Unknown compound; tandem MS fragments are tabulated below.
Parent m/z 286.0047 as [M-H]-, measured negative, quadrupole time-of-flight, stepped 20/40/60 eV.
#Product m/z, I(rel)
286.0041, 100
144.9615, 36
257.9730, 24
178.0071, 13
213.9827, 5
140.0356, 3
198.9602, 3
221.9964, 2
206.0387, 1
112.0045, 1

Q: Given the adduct [M-H]-, what is the neutral mass? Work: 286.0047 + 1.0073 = 287.0120 Da.
Mass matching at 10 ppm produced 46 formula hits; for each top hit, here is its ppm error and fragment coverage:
C7H8ClF2N3O5 -0.3 ppm, 94%
C12H11Cl2NO3 +1.3 ppm, 100%
C11H11ClNO4P +1.9 ppm, 100%
C10H10ClN3O3S -4.1 ppm, 94%
C6H12Cl2N5O2P +4.9 ppm, 98%
Rather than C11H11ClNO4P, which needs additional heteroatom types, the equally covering C12H11Cl2NO3 is selected (+1.3 ppm, RDBE 7).
Fragments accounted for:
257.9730 C10H6Cl2NO3-, loss of ethylene (C2H4)
213.9827 C9H6Cl2NO-, loss of C3H4O2
178.0071 C9H5ClNO-, loss of C3H5ClO2
144.9615 C6H3Cl2-, loss of C6H7NO3
140.0356 C6H6NO3-, loss of C6H4Cl2
Record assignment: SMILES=O=C(NC1(C(=O)O)CCC1)c1cc(Cl)ccc1Cl; formula=C12H11Cl2NO3
